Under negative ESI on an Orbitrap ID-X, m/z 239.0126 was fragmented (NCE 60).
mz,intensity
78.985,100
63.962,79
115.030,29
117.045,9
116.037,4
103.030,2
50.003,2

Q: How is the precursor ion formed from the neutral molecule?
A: [M-H]-
Q: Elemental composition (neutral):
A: C9H8N2O4S
Q: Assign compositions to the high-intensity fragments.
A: 117.045 C7H5N2-; 116.037 C7H4N2-; 115.030 C7H3N2-; 78.985 CH3O2S-; 63.962 O2S-
Q: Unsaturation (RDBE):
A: 7
Q: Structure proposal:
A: CS(=O)(=O)c1nc(C(=O)O)c2ccccn12
Q: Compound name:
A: 3-methanesulfonylimidazo[1,5-a]pyridine-1-carboxylic acid
